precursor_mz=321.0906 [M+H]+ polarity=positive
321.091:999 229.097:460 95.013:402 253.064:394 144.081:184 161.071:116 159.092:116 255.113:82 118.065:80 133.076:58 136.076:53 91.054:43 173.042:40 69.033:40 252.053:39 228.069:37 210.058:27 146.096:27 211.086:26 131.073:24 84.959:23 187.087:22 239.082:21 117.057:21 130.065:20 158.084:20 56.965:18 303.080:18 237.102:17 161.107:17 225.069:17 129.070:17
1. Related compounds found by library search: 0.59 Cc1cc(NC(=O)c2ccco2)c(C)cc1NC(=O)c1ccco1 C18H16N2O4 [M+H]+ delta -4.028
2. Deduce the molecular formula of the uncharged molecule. C15H16N2O4S
3. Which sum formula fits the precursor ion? C15H17N2O4S+
4. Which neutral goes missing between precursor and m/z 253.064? C4H4O
5. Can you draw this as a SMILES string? Cc1ccc(N2CCCS2(=O)=O)cc1NC(=O)c1ccco1
6. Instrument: Orbitrap ID-X
7. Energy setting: stepped or merged NCE 20/30/60
